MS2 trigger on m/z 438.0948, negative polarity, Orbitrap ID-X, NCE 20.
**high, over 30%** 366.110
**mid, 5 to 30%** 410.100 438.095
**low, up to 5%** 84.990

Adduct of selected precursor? [M-H]-. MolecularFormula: C24H16F3NO4. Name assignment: Tiplaxtinin. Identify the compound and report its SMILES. O=C(O)C(=O)c1cn(Cc2ccccc2)c2ccc(-c3ccc(OC(F)(F)F)cc3)cc12.
